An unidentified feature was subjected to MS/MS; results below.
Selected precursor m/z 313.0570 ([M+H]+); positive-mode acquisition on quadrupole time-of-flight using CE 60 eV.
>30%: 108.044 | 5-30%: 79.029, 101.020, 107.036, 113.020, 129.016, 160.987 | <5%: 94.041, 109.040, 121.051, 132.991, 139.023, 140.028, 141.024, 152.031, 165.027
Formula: C12H10F2N4O2S
Smiles: CCn1ncc(C#N)c1NS(=O)(=O)c1c(F)cccc1F
Name: N-(4-cyano-1-ethyl-1H-pyrazol-5-yl)-2,6-difluorobenzene-1-sulfonamide
